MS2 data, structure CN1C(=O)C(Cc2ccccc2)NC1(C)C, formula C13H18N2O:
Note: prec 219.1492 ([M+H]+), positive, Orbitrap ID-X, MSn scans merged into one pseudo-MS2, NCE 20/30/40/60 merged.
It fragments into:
72.080	999
77.039	52
91.054	42
93.070	35
95.049	72
103.054	154
120.081	458
219.149	85
